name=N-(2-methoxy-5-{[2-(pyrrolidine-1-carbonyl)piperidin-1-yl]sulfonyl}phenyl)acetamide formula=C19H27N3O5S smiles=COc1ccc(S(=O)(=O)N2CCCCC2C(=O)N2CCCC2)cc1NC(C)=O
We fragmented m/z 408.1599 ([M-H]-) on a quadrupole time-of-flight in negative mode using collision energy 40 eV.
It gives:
|mz|rel_int (%)|
|---|---|
|131.0377|100|
|133.0163|14|
|148.0396|6|
|163.0626|24|
|194.9990|85|
|196.0070|88|
|211.0162|6|
|245.0947|12|
|307.0733|5|
|307.0808|7|
|376.1336|95|
|378.1125|91|
